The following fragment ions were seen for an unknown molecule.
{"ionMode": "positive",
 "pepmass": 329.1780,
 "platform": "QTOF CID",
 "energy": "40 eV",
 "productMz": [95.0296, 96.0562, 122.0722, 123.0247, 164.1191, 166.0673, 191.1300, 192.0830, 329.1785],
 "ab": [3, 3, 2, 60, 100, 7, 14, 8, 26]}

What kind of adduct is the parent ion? [M+H]+
Neutral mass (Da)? 328.1699
What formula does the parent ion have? C18H22FN4O+
Key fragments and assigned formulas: 192.0830 C11H11FNO+, 166.0673 C9H9FNO+, 123.0247 C7H4FO+, 96.0562 C4H6N3+, 95.0296 C6H4F+
What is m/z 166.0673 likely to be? C9H9FNO+
Lost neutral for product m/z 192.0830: C7H11N3
Candidate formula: C18H21FN4O
Index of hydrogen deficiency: 10
functional_groups: amide, benzene ring, aryl fluoride
Please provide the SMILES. CC1c2nnc(C3CCCC3)n2CCN1C(=O)c1ccccc1F
